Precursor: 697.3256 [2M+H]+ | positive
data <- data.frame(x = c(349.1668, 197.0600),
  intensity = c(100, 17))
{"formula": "C20H20N4O2", "smiles": "CCc1nnc2n1CCN(C(=O)c1ccccc1Oc1ccccc1)C2", "name": "3-ethyl-7-(2-phenoxybenzoyl)-5H,6H,7H,8H-[1,2,4]triazolo[4,3-a]pyrazine", "instrument": "Bruker timsTOF Pro 2", "collision_energy": "stepped 20/40/60 eV", "ccs": "255.2"}
